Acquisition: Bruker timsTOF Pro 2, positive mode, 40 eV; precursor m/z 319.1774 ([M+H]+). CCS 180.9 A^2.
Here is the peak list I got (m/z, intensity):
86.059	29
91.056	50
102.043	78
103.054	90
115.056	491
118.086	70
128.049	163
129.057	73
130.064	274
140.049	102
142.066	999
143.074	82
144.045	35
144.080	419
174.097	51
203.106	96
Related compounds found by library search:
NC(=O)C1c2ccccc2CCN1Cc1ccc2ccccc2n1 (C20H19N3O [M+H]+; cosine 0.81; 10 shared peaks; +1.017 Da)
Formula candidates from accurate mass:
C9H22N10OS (+0.8 ppm), C15H27ClN2O3 (-2.8 ppm), C16H22N4O3 (+2.9 ppm), C16H22F4N2 (-5.6 ppm), C10H23N8O2P (+6.2 ppm); 24 CHNOPSFCl formulas within 10 ppm
Which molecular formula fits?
C16H22N4O3
Which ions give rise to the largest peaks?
144.045 C9H6NO+
What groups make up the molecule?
amide; alcohol
Candidate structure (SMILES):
Cc1noc(C2CC(O)C(CNC(=O)c3ccc(C)n3C)C2)n1
